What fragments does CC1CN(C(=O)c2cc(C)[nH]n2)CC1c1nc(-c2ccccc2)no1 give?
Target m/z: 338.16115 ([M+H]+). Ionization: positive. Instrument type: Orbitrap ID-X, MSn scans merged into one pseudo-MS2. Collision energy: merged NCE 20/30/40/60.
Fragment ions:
- Major (over 30%): 338.16062 [C18H20N5O2+] 127.05006 109.03954 [C5H5N2O+]
- Moderate (5 to 30%): 230.12892 [C13H16N3O+] 112.07559 [C6H10NO+] 84.08064 [C5H10N+] 54.03379 [C3H4N+] 53.03853 [C4H5+]
